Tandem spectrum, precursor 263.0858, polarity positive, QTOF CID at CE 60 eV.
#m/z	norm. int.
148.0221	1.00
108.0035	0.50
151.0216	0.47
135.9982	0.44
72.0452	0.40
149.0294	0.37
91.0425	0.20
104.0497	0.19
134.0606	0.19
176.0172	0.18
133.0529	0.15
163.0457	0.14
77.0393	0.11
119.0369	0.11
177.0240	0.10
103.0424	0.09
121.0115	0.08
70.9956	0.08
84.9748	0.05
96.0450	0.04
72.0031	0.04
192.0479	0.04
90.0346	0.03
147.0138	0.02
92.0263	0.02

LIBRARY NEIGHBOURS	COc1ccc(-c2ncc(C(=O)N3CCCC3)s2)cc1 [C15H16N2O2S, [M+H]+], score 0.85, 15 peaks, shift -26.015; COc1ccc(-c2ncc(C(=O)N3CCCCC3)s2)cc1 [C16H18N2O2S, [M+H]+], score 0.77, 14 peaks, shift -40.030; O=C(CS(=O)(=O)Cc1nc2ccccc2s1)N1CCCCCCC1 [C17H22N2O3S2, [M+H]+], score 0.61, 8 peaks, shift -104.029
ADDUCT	[M+H]+
CANDIDATE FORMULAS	C12H19ClO2S (-3.5 ppm), C13H14N2O2S (+3.5 ppm), C9H14N2O7 (-6.0 ppm); 32 CHNOPSFCl formulas within 10 ppm
FORMULA	C13H14N2O2S
FRAGMENTS	149.0294 C8H7NS+; 148.0221 C8H6NS+; 72.0452 C3H6NO+
SMILES	COc1ccc(-c2ncc(C(=O)N(C)C)s2)cc1
